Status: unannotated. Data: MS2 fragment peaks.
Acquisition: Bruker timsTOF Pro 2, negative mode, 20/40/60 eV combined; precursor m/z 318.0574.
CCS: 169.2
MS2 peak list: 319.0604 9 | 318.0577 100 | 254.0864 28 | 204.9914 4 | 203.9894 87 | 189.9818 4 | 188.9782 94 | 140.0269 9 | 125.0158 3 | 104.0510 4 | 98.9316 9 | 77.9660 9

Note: [M-H]- assumed; M = 318.0574 + 1.0073 = 319.0647 Da.
Formula: C13H18ClNO4S, +0.5 ppm, RDBE 5 (one of 71 candidates at 10 ppm).
My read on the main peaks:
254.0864 C12H16NO3S-, loss of CHClO
203.9894 C7H7ClNO2S-, loss of C6H10O2
188.9782 C7H6ClO2S-, loss of C6H11NO2
77.9660 NO2S-, loss of C13H17ClO2
Structural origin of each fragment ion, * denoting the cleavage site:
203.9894 *NS(=O)(=O)c1cccc(C)c1Cl
188.9782 *S(=O)(=O)c1cccc(C)c1Cl
77.9660 *NS(*)(=O)=O
What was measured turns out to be Cc1cccc(S(=O)(=O)NC(CC(C)C)C(=O)O)c1Cl, i.e. C13H18ClNO4S.
